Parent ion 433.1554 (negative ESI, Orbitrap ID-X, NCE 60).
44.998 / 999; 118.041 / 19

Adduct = [M+HCOO]-
Candidate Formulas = C19H24N4O3S (+0.7 ppm), C11H23ClF6N6 (-1.3 ppm), C19H22ClFN6 (-1.7 ppm), C14H31Cl2N4O2P (+2.7 ppm), C20H17FN8 (+3.0 ppm); 55 CHNOPSFCl formulas within 5 ppm
Formula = C19H24N4O3S
Precursor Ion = C20H25N4O5S-
Rdbe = 10
Smiles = N#Cc1ccc(N2CCC(C(=O)N(C3CC3)C3CCS(=O)(=O)C3)CC2)nc1
